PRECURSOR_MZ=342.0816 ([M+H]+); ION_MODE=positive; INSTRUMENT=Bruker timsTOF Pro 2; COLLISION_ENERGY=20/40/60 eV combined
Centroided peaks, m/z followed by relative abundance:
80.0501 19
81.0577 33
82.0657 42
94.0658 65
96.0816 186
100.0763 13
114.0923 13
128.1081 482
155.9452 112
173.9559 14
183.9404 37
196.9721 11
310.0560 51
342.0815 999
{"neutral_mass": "341.0739", "precursor_ion": "C14H21BrN3O2+", "fragments": "310.0560 C13H17BrN3O+, 183.9404 C6H3BrNO+, 155.9452 C5H3BrN+, 128.1081 C7H14NO+, 96.0816 C6H10N+, 94.0658 C6H8N+, 82.0657 C5H8N+, 81.0577 C5H7N+", "neutral_losses": "CH4O (methanol) to 310.0560", "formula": "C14H20BrN3O2", "rdbe": "6", "groups": "amide; methoxy; tertiary amine; pyridine; pyrrolidine; aryl bromide", "smiles": "COC1CC(CN(C)C(=O)c2ncccc2Br)N(C)C1"}
